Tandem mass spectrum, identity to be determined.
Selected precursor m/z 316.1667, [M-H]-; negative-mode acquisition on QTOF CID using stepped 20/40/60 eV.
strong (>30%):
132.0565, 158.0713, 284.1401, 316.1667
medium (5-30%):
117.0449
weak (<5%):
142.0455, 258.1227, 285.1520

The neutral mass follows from [M-H]- as 316.1667 + 1.0073 = 317.1740 Da.
Mass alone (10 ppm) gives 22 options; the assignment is C17H23N3O3, error +0.1 ppm, RDBE 8.
Observed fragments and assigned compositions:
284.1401 C16H18N3O2-, loss of methanol (CH4O)
258.1227 C14H16N3O2-, loss of C3H6O
158.0713 C9H8N3-, loss of C8H14O3
132.0565 C7H6N3-, loss of C10H16O3
117.0449 C7H5N2-, loss of C10H17NO3
Suggested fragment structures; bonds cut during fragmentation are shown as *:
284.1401 *CCn1c(NC(=O)C2CCC(O)CC2)nc2ccccc21
258.1227 *n1c(NC(=O)C2CCC(O)CC2)nc2ccccc21
158.0713 *CCn1c(N*)nc2ccccc21
132.0565 *Nc1nc2ccccc2n1*
Record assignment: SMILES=COCCn1c(NC(=O)C2CCC(O)CC2)nc2ccccc21; formula=C17H23N3O3
Closely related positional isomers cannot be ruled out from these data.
